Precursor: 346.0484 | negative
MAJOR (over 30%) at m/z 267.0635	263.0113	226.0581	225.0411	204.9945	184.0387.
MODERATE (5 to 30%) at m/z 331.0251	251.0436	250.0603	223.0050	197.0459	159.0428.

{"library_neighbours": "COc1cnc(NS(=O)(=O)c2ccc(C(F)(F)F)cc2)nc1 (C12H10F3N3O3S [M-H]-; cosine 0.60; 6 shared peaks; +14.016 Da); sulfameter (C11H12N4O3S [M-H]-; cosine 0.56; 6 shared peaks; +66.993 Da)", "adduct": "[M-H]-", "formula": "C13H12F3N3O3S", "precursor_ion": "C13H11F3N3O3S-", "fragments": "223.0050 C8H6F3O2S-; 204.9945 C8H4F3OS-; 159.0428 C8H6F3-", "groups": "methoxy, sulfonamide, benzene ring, pyrimidine, trifluoromethyl", "smiles": "COc1cnc(NS(=O)(=O)c2ccc(C(F)(F)F)cc2C)nc1", "name": "N-(5-methoxypyrimidin-2-yl)-2-methyl-4-(trifluoromethyl)benzene-1-sulfonamide", "instrument": "Bruker timsTOF Pro 2", "collision_energy": "40 eV", "ccs": "171.6"}
